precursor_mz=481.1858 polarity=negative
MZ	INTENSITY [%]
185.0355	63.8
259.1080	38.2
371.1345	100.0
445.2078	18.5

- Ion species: [M+Cl]-
- Candidate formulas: C22H30N4O6 (-0.3 ppm), C14H32ClFN8O5 (-0.9 ppm), C12H31FN10O5S (-4.4 ppm); 72 CHNOPSFCl formulas within 5 ppm
- Determine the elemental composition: C22H30N4O6
- Any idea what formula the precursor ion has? C22H30ClN4O6-
- Peak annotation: 371.1345 C18H19N4O5-; 259.1080 C14H15N2O3-; 185.0355 C10H5N2O2-
- Substructures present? amide; carbamate; benzene ring
- Best-matching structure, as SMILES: CC(C)(C)OC(=O)Nc1ccc(-c2cc(C(=O)NCCCCCCC(=O)NO)no2)cc1
- Instrument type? Orbitrap ID-X
- Energy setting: NCE 20%
